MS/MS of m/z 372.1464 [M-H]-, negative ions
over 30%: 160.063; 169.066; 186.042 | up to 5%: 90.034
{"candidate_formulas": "C21H19N5O2 (-0.5 ppm), C16H22F3N5S (-3.0 ppm), C17H28Cl2F3N (-3.8 ppm), C10H25Cl2N9O2 (+7.6 ppm); 72 CHNOPSFCl formulas within 10 ppm", "formula": "C21H19N5O2", "smiles": "COc1ccc2cc(C(C)C(=O)Nc3nnc(-c4ccccn4)[nH]3)ccc2c1", "instrument": "Bruker timsTOF Pro 2", "collision_energy": "60 eV", "ccs": "204.8"}
